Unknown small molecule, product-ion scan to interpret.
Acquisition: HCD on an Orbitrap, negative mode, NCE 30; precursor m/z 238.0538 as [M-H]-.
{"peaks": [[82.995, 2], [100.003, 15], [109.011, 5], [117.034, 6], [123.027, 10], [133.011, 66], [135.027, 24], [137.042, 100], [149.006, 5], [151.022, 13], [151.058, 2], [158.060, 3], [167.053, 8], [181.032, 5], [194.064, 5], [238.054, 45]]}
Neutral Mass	239.0616
Precursor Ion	C11H12NO3S-
Fragments	151.022 C8H7OS-, 137.042 C8H9S-, 135.027 C8H7S-, 133.011 C8H5S-, 100.003 C3H2NO3-
Formula	C11H13NO3S
Rdbe	6
Groups	carboxylic acid; amide; thiophene
Smiles	O=C(O)CNC(=O)c1cc2c(s1)CCCC2
Name	2-(4,5,6,7-tetrahydro-1-benzothiophen-2-ylformamido)acetic acid
